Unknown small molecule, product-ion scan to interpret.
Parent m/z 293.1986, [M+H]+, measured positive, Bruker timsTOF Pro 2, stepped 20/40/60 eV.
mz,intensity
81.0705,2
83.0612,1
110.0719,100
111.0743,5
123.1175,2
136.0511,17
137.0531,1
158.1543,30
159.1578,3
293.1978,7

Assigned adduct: [M+H]+. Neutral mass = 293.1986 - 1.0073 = 292.1913 Da.
Of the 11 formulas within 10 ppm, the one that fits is C15H24N4O2 (+4.8 ppm, RDBE 6).
How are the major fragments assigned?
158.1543 C9H20NO+, loss of C6H5N3O
136.0511 C6H6N3O+, loss of C9H19NO
110.0719 C5H8N3+, loss of C10H17NO2
Structural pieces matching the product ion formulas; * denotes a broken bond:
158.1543 *NCCC1CCC(C)(C)CO1
136.0511 *C(=O)Nc1ccnnc1C
110.0719 *Nc1ccnnc1C
Pretty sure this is Cc1nnccc1NC(=O)NCCC1CCC(C)(C)CO1 - formula checks out as C15H24N4O2.
